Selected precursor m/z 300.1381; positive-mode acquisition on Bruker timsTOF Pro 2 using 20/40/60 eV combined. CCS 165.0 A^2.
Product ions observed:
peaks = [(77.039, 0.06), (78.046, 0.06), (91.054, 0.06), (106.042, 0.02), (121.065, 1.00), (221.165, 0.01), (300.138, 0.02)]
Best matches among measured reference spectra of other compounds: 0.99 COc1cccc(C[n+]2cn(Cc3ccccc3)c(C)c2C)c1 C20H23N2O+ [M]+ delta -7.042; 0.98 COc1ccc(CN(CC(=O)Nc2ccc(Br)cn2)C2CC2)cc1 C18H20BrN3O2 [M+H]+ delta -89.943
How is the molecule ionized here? [M+H]+
Predicted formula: C13H21N3O3S
Any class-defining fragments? 121.065 = methoxybenzyl; 91.054 = benzyl/tropylium; 77.039 = phenyl
Putative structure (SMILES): COc1ccc(CN2CCCN(S(N)(=O)=O)CC2)cc1
